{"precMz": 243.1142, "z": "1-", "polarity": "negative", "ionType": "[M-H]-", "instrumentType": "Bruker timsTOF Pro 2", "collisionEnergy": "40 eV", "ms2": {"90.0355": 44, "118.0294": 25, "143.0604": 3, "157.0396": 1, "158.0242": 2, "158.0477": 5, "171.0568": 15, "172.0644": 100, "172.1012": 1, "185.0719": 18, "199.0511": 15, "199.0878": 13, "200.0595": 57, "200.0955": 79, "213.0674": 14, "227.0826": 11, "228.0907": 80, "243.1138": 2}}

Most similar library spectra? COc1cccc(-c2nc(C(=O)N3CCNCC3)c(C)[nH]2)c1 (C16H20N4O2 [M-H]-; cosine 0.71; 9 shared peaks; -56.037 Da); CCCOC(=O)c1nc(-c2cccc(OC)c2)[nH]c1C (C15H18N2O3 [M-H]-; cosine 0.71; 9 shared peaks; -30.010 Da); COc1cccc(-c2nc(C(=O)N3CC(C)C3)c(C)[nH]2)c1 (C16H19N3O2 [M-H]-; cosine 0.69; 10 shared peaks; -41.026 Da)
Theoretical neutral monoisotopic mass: 244.1212
Which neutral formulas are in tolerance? C14H16N2O2 (+1.2 ppm), C7H16N8S (-1.6 ppm), C11H17FN2O3 (-3.5 ppm), C9H17ClN6 (+4.7 ppm), C8H18F2N2O4 (-8.1 ppm); 12 CHNOPSFCl formulas within 10 ppm
Which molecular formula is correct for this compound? C14H16N2O2
Elemental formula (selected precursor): C14H15N2O2-
Fragmentation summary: 228.0907 C13H12N2O2-; 200.0955 C12H12N2O-; 200.0595 C11H8N2O2-; 199.0511 C11H7N2O2-; 185.0719 C11H9N2O-; 172.0644 C10H8N2O-; 171.0568 C10H7N2O-; 118.0294 C7H4NO-
Loss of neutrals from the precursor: CH3 (a methyl radical) to 228.0907
Connectivity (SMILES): c1c(OC)cccc1-c1nc(CCC)cc(=O)[nH]1
